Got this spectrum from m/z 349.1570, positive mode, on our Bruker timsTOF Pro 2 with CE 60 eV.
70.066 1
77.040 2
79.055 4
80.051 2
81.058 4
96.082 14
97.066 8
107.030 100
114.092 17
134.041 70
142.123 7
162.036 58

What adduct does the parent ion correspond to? [M+H]+. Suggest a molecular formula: C18H21FN2O4. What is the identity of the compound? 3-ethoxy-1-(5-fluoro-1H-indole-2-amido)-2,2-dimethylcyclobutane-1-carboxylic acid. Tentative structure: c1c(F)ccc2[nH]c(C(=O)NC3(C(=O)O)CC(OCC)C3(C)C)cc12.
